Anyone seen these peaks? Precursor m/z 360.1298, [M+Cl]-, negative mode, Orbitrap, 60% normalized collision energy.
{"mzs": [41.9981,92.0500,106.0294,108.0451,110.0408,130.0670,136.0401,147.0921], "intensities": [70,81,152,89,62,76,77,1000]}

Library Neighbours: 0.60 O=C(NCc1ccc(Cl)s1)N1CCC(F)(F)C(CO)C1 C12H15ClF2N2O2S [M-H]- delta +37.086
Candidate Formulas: C16H21F2N3O2 (+0.7 ppm), C11H22ClF2N7 (+3.3 ppm), C12H28N3O3PS (+4.6 ppm); 17 CHNOPSFCl formulas within 5 ppm
Formula: C16H21F2N3O2
Fragments: 147.0921 C9H11N2-; 136.0401 C7H6NO2-; 130.0670 C6H9FNO-; 108.0451 C6H6NO-; 92.0500 C6H6N-
Diagnostic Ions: 41.9981 = cyanate
Smiles: O=C(Nc1cnc2c(c1)CCCC2)N1CCC(F)(F)C(CO)C1
